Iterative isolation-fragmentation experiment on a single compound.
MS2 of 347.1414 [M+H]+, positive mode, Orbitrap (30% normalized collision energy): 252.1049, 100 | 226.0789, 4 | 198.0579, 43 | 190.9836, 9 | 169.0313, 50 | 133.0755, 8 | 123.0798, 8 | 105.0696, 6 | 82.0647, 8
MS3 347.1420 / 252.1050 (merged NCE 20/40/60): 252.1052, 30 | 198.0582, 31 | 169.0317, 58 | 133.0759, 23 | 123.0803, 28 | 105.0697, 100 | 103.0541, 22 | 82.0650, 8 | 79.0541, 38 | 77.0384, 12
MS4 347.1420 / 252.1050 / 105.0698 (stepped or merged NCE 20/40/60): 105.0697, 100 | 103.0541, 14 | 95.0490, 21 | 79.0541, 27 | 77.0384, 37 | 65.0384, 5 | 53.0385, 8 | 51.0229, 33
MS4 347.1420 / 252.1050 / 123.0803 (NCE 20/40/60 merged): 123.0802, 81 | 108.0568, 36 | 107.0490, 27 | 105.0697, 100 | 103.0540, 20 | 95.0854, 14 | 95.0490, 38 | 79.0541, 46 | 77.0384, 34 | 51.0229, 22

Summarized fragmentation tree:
C18H23N2O3S+, minus C5H5NO gives C13H18NO2S+, minus C5H9NO2S gives C8H9+
- Anyone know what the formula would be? C18H22N2O3S
- Enter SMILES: Cc1ccc(S(=O)(=O)N2CCCC(Oc3ccncc3)C2)c(C)c1
